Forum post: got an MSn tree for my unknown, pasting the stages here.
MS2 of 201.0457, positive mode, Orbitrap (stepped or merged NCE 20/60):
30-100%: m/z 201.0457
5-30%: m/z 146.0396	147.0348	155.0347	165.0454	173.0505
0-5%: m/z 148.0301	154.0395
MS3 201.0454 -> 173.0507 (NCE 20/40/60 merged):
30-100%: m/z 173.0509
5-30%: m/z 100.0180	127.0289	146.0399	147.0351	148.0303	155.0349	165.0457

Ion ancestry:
C11H6FN2O+ -(CO)-> C10H6FN2+
adduct: [M+H-H2O]+
formula: C11H7FN2O2
name: 2-fluoro-6-(pyrimidin-2-yl)benzoic acid
smiles: O=C(O)c1c(F)cccc1-c1ncccn1
